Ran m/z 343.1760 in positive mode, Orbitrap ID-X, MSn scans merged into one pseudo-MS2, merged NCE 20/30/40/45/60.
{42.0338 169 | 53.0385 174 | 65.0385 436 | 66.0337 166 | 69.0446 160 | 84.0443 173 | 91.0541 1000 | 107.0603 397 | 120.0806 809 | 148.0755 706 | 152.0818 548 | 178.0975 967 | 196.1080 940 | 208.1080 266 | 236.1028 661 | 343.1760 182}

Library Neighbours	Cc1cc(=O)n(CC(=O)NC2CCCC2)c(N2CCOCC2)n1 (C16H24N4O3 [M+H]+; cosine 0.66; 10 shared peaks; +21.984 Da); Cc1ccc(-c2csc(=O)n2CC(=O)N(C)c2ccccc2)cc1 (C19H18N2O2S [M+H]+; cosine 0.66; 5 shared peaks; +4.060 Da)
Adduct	[M+H]+
Candidate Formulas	C18H22N4O3 (-1.4 ppm), C10H24ClFN8O2 (-2.2 ppm), C11H19FN10O2 (+3.1 ppm), C15H28F2O4S (+3.2 ppm); 25 CHNOPSFCl formulas within 5 ppm
Formula	C18H22N4O3
Fragments	196.1080 C9H14N3O2+; 178.0975 C9H12N3O+; 91.0541 C7H7+
Class	Benzene and substituted derivatives / Anilides
Groups	amide; benzene ring; morpholine; pyrimidine
Name	N-METHYL-2-[4-METHYL-2-(MORPHOLIN-4-YL)-6-OXO-1,6-DIHYDROPYRIMIDIN-1-YL]-N-PHENYLACETAMIDE
Smiles	Cc1cc(=O)n(CC(=O)N(C)c2ccccc2)c(N2CCOCC2)n1
